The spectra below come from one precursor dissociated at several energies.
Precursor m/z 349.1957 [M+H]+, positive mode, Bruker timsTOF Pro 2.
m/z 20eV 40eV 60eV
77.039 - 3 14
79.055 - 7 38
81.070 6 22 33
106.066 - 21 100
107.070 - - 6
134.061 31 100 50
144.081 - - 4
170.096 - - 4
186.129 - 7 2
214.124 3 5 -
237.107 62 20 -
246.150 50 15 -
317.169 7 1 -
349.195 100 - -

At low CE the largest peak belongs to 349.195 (C19H29N2O2S+); by high CE, 106.066 (C7H8N+) is largest.
FORMULA	C19H28N2O2S
NAME	N-(4-methoxycyclohexyl)-2-methyl-3-(thiomorpholine-4-carbonyl)aniline
SMILES	COC1CCC(Nc2cccc(C(=O)N3CCSCC3)c2C)CC1
